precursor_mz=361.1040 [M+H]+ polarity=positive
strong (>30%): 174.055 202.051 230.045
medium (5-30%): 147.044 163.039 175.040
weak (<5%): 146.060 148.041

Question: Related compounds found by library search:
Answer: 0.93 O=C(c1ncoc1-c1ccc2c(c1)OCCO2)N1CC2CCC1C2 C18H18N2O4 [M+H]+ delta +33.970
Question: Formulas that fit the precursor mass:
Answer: C17H16N2O7 (+2.7 ppm), C11H18F2N2O9 (-3.6 ppm), C14H20ClF3O5 (+4.4 ppm), C14H26ClFO3S2 (-8.0 ppm); 122 CHNOPSFCl formulas within 10 ppm
Question: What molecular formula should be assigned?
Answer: C17H16N2O7
Question: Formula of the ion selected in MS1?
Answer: C17H17N2O7+
Question: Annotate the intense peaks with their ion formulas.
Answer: 230.045 C12H8NO4+; 202.051 C11H8NO3+; 174.055 C10H8NO2+; 146.060 C9H8NO+
Question: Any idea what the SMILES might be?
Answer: O=C(O)C1CN(C(=O)c2ncoc2-c2ccc3c(c2)OCCO3)CCO1
Question: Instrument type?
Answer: Bruker timsTOF Pro 2
Question: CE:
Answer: 40 eV
Question: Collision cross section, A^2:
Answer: 179.5
